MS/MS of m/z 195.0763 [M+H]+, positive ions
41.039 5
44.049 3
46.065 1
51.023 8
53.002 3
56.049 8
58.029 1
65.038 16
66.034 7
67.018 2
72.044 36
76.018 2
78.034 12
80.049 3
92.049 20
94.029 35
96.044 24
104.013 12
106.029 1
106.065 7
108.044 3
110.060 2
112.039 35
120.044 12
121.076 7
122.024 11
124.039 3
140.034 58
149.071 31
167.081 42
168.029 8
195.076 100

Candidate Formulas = C7H12F2N2S (+0.5 ppm), C9H10N2O3 (-0.6 ppm)
Formula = C9H10N2O3
Neutral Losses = CO (carbon monoxide) to 167.081; CH2O2 (formic acid (or H2O + CO)) to 149.071
Rdbe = 6
Groups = carboxylic acid, amide, pyridine
Smiles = CN(C)C(=O)c1cccc(C(=O)O)n1
Instrument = Orbitrap ID-X, MSn scans merged into one pseudo-MS2
Collision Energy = merged NCE 20/30/40/60
